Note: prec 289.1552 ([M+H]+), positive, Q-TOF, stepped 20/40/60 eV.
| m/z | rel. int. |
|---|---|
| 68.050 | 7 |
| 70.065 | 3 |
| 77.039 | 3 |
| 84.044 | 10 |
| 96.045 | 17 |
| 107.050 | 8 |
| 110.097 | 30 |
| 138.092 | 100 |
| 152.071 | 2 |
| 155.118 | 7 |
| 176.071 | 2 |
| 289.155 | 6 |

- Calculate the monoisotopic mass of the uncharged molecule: 288.1474
- Give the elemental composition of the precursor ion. C16H21N2O3+
- Identify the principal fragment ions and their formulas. 155.118 C8H15N2O+; 138.092 C8H12NO+; 110.097 C7H12N+; 107.050 C7H7O+; 96.045 C5H6NO+; 84.044 C4H6NO+; 77.039 C6H5+; 68.050 C4H6N+
- m/z 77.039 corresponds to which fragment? C6H5+
- What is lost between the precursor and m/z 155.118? C8H6O2
- Structurally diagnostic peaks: 77.039 = phenyl, 70.065 = pyrrolinium (proline/pyrrolidine immonium)
- What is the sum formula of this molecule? C16H20N2O3
- Rings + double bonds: 8
- Structural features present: amide, lactam, phenol, benzene ring
- Assigned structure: CC1CC1N1CC(NC(=O)Cc2ccccc2O)CC1=O
